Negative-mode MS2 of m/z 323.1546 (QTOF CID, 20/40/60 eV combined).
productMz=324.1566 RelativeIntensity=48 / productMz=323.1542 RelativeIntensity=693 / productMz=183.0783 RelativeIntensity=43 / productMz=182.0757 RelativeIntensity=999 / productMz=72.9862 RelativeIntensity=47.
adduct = [M-H]-
formula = C15H24N4O2S
smiles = O=C(Nc1nnc(C2CCCCC2)s1)NC1CCC(O)CC1
